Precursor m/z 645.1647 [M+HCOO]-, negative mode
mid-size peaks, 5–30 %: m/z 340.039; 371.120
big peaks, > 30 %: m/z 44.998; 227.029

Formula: C26H25F9N2O4
Fragments: 44.998 CHO2-
Rdbe: 11
Class: Organoheterocyclic compounds > Quinolines and derivatives > Hydroquinolines
Smiles: CCOC(=O)N1c2ccc(C(F)(F)F)cc2C(N(Cc2cc(C(F)(F)F)cc(C(F)(F)F)c2)C(=O)OC)CC1CC
Name: Torcetrapib
Instrument: Orbitrap ID-X, MSn scans merged into one pseudo-MS2
Collision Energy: merged NCE 15/20/40/60
